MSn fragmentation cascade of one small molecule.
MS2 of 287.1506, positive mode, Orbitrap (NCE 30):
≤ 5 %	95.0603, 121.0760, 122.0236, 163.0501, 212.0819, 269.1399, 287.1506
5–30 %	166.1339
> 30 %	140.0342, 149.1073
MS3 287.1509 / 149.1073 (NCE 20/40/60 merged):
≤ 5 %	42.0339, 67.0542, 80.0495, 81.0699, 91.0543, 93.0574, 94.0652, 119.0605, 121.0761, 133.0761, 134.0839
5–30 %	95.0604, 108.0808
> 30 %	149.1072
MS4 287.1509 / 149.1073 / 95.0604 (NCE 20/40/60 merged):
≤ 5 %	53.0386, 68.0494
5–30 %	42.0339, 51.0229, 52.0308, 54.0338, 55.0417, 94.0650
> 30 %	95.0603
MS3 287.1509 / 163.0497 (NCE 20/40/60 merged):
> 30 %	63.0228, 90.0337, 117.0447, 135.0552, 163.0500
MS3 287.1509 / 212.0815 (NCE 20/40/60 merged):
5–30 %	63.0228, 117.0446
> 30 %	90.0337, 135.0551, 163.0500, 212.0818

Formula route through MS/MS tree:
C15H19N4O2+, minus C6H6N2O2 gives C9H13N2+, minus C4H6 gives C5H7N2+
C15H19N4O2+, minus C7H12N2 gives C8H7N2O2+
1. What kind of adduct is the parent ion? [M+H]+
2. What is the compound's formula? C15H18N4O2
3. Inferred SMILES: Cn1nccc1C1CCCCN1C(=O)c1ccc[nH]c1=O
